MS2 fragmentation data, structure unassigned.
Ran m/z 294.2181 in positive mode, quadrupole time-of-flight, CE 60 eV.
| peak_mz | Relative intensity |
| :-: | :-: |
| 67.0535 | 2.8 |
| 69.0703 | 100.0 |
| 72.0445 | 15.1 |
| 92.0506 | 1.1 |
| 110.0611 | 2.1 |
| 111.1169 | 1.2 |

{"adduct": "[M+H]+", "neutral_mass": "293.2103", "formula": "C16H27N3O2", "groups": "urea", "smiles": "CCc1noc(C)c1NC(=O)N(C)C(C)C1CCCCC1"}
